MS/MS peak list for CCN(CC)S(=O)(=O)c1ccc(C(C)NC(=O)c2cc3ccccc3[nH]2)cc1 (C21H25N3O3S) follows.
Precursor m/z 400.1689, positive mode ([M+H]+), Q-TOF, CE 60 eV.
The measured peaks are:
103.055(21)(C8H7+) 116.051(19)(C8H6N+) 118.066(19)(C8H8N+) 120.082(18)(C8H10N+) 132.081(18)(C9H10N+) 144.045(100)(C9H6NO+) 176.144(31) 191.086(21) 203.074(30) 204.082(29) 217.089(17) 218.097(21)
